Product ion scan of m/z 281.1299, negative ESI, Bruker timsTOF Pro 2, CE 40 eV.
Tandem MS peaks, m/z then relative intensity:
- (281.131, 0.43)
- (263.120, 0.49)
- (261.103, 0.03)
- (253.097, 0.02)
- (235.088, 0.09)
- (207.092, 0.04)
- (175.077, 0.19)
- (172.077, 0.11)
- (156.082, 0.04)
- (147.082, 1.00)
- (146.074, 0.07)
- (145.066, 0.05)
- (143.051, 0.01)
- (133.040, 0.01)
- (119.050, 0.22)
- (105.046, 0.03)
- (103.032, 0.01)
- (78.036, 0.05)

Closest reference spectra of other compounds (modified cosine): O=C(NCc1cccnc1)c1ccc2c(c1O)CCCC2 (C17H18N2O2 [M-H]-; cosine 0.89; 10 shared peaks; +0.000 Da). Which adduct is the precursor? [M-H]-. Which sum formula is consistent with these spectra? C17H18N2O2. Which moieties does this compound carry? amide, phenol, benzene ring, pyridine. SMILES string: O=C(NCc1ccncc1)c1ccc2c(c1O)CCCC2.
